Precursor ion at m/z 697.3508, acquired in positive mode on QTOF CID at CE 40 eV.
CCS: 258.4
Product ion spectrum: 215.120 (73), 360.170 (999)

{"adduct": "[2M+Na]+", "formula": "C17H24FN3O3"}
